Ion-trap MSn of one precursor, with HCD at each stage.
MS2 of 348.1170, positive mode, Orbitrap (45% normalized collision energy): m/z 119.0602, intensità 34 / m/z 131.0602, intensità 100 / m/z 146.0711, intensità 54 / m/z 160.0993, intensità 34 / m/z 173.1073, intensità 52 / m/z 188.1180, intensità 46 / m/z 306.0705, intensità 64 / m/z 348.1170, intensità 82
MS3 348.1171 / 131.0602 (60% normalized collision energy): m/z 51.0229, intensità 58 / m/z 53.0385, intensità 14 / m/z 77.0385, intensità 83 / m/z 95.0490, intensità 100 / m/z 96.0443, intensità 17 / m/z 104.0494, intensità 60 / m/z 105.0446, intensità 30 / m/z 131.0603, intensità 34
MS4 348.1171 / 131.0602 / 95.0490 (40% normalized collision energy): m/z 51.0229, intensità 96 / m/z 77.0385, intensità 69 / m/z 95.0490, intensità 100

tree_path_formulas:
C17H19FN3O2S+, minus C9H12FNO2S gives C8H7N2+
Ionization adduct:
[M+H]+
Which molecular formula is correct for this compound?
C17H18FN3O2S
Structure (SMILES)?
CCCn1cnc2cc(CNS(=O)(=O)c3ccc(F)cc3)ccc21
Which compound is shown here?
4-FLUORO-N-[(1-PROPYL-1H-1,3-BENZODIAZOL-5-YL)METHYL]BENZENE-1-SULFONAMIDE
